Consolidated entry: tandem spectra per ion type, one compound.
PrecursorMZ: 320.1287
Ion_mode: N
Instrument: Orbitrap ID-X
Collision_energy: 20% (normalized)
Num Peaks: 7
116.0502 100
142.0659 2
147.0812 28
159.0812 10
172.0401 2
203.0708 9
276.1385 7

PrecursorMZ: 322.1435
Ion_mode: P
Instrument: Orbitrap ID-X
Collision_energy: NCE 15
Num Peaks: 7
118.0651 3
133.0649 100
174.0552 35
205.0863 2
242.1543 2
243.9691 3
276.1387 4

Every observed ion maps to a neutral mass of 321.1360 from 320.1287 as [M-H]-, 321.1362 from 322.1435 as [M+H]+.
- Write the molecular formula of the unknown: C20H19NO3
- What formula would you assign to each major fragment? from the [M+H]+ precursor, 276.1387 C19H18NO+, 174.0552 C10H8NO2+, 133.0649 C9H9O+
- What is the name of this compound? Auxinole
- Identify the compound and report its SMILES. Cc1ccc(C(=O)CC(C(=O)O)c2c[nH]c3ccccc23)c(C)c1
